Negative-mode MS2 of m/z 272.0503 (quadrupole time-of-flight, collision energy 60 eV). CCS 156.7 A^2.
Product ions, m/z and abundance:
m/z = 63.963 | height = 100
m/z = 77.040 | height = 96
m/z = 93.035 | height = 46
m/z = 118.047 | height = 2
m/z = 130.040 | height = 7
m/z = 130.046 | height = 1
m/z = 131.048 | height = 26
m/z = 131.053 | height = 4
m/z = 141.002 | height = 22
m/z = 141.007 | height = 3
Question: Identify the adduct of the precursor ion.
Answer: [M-H]-
Question: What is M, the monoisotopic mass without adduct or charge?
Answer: 273.0572
Question: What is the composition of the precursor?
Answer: C13H10N3O2S-
Question: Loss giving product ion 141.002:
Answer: C7H5N3
Question: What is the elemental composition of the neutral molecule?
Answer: C13H11N3O2S
Question: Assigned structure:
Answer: O=S(=O)(Nc1cccc2[nH]cnc12)c1ccccc1
Question: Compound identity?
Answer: N-(1H-1,3-benzodiazol-4-yl)benzenesulfonamide
